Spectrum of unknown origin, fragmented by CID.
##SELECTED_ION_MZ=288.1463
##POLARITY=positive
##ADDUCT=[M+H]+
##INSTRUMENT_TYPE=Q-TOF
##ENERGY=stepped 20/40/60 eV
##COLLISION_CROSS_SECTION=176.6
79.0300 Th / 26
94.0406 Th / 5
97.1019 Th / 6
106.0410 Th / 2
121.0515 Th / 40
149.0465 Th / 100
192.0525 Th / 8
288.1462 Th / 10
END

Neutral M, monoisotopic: 287.1382
Which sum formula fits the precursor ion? C14H18N5O2+
What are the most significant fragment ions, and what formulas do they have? 192.0525 C7H6N5O2+; 149.0465 C6H5N4O+; 121.0515 C5H5N4+; 97.1019 C7H13+; 79.0300 C4H3N2+
Q: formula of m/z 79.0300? C4H3N2+
Seeing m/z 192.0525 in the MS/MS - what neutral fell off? C7H12
Elemental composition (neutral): C14H17N5O2
double_bond_equivalents: 9
Please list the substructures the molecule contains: amide
Structure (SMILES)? CC1(CNC(=O)c2nc(-c3cnccn3)no2)CCCC1
Identified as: N-[(1-methylcyclopentyl)methyl]-3-(pyrazin-2-yl)-1,2,4-oxadiazole-5-carboxamide
